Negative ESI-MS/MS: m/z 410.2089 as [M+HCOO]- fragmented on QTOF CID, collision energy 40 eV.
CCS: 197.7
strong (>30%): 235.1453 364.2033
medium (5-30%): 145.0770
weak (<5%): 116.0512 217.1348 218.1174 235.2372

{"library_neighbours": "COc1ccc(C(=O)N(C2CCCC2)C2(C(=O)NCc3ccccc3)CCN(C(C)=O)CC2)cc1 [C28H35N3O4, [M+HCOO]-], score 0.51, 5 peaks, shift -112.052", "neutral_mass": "365.2103", "formula": "C22H27N3O2", "smiles": "O=C(CNC(=O)C12CC3CC(CC(C3)C1)C2)NCc1cc2ccccc2[nH]1"}
